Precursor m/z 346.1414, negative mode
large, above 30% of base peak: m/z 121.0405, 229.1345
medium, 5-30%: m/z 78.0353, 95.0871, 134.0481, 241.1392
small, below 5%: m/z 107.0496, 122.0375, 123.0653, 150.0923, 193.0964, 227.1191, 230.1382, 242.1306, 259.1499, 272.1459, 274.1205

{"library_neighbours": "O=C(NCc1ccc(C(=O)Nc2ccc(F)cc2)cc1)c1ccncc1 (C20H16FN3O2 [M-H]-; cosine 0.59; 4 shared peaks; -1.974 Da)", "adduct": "[M-H]-", "candidate_formulas": "C17H21N3O5 (+1.6 ppm), C12H21F4N3O4 (+5.4 ppm), C14H22F5NO3 (-9.5 ppm); 62 CHNOPSFCl formulas within 10 ppm", "formula": "C17H21N3O5", "fragments": "229.1345 C14H17N2O-, 121.0405 C6H5N2O-, 78.0353 C5H4N-", "smiles": "NC(=O)C1CCOC1C1CCN(C(=O)c2ccc(C(=O)O)nc2)CC1", "instrument": "Bruker timsTOF Pro 2", "collision_energy": "40 eV", "ccs": "191.8"}
